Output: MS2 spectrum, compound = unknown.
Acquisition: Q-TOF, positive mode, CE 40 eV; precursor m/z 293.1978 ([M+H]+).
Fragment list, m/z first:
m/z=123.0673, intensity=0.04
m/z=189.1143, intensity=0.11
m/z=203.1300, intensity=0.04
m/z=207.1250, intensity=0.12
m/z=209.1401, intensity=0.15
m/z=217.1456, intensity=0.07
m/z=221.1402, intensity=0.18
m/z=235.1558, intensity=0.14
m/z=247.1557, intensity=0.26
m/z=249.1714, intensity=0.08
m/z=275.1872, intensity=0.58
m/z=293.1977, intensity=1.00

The [M+H]+ assignment implies a neutral mass of 293.1978 - 1.0073 = 292.1905 Da.
10 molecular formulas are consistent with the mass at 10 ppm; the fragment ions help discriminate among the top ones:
C15H24N4O2 +2.0 ppm, 100%
C13H29N2O3P -3.6 ppm, 100%
C14H29ClN2O2 -4.2 ppm, 100%
Tied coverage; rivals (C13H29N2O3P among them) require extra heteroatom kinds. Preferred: C15H24N4O2, +2.0 ppm, RDBE 6.
So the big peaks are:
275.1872 C15H23N4O+, loss of water (H2O)
247.1557 C13H19N4O+, loss of C2H6O
235.1558 C12H19N4O+, loss of C3H6O
221.1402 C11H17N4O+, loss of C4H8O
209.1401 C10H17N4O+, loss of C5H8O
207.1250 C10H15N4O+, loss of C5H10O
189.1143 C10H13N4+, loss of C5H12O2
These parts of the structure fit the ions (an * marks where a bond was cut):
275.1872 *CC1CCCN1c1cc(N2CCCOC(C)C2)ncn1
The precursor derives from {1-[6-(2-methyl-1,4-oxazepan-4-yl)pyrimidin-4-yl]pyrrolidin-2-yl}methanol (C15H24N4O2), SMILES CC1CN(c2cc(N3CCCC3CO)ncn2)CCCO1.
